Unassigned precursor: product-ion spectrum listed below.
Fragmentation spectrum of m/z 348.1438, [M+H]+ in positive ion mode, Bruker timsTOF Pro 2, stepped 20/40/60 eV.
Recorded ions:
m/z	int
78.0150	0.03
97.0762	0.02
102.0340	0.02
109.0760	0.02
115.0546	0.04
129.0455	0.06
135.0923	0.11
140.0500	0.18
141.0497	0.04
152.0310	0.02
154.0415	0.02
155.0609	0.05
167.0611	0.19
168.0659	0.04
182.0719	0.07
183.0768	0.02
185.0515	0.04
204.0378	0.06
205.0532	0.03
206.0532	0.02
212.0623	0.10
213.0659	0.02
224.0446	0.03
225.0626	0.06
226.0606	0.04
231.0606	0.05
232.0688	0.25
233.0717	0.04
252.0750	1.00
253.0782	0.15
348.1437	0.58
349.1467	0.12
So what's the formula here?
C17H16F3N5
Report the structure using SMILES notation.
n1c(C(F)(F)F)nc(N2CC(n3nc(C)cc3C)C2)c2ccccc12
What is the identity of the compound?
4-[3-(3,5-dimethyl-1H-pyrazol-1-yl)azetidin-1-yl]-2-(trifluoromethyl)quinazoline
